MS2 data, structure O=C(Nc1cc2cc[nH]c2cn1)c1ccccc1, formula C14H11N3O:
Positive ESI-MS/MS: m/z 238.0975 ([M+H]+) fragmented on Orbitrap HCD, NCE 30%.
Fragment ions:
**major (over 30%)** 220.0875 135.0552 105.0333
**moderate (5 to 30%)** 238.0982
